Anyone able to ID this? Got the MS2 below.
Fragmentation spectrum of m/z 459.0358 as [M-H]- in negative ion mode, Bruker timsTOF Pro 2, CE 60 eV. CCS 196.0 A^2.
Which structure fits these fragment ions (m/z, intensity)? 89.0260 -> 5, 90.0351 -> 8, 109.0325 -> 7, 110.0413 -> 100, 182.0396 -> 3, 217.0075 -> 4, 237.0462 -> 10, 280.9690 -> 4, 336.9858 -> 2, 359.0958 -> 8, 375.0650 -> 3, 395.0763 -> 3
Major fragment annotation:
110.0413 C6H5FN-; 90.0351 C6H4N-
Which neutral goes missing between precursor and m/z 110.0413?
C13H13Cl2NO4S
Which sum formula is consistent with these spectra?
C19H19Cl2FN2O4S
Which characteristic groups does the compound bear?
amide; aniline nitrogen; sulfonamide; benzene ring; morpholine; aryl fluoride; aryl chloride
Structure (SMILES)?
c1(C(=O)N2CC(C)OC(C)C2)cc(S(=O)(=O)Nc2ccccc2F)c(Cl)cc1Cl
